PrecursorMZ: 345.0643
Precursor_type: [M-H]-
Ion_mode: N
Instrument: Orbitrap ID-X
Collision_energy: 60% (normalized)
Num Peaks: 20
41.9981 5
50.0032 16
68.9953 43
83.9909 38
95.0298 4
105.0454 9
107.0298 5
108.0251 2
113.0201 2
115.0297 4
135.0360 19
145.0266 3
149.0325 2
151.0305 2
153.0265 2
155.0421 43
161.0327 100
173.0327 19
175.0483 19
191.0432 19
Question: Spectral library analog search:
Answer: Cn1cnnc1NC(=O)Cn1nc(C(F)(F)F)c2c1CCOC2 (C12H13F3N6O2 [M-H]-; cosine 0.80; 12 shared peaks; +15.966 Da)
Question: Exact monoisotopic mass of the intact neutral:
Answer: 346.0711
Question: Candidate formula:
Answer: C13H13F3N4O2S
Question: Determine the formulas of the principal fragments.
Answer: 191.0432 C7H6F3N2O-, 175.0483 C7H6F3N2-, 173.0327 C7H4F3N2-, 161.0327 C6H4F3N2-, 155.0421 C7H5F2N2-, 83.9909 C3H2NS-, 68.9953 CF3-, 50.0032 C3N-
Question: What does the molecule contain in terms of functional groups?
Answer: amide; pyrazole; thiazole; trifluoromethyl
Question: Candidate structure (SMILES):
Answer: O=C(Cn1nc(C(F)(F)F)c2c1CCOC2)NCc1nccs1
